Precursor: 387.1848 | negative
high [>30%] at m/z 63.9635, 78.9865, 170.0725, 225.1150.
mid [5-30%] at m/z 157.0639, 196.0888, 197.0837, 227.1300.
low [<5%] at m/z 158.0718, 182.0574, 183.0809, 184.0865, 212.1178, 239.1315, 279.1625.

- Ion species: [M-H]-
- Chemical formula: C20H28N4O2S
- Can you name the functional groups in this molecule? sulfone; tertiary amine; benzene ring; piperidine
- Best-matching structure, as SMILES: c1ccccc1-c1nc(C2CCCN(CC3(CS(C)(=O)=O)CCC3)C2)n[nH]1
- MS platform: Bruker timsTOF Pro 2
- Which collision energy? 60 eV
- Collision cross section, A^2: 191.1
